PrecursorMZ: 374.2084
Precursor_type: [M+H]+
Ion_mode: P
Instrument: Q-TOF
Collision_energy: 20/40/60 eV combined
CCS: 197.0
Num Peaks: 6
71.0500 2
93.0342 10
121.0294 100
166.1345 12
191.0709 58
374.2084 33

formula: C20H27N3O4
smiles: O=C(c1ccc(OC2CCOC2)cc1)N1CCC(N2CCCNC2=O)CC1
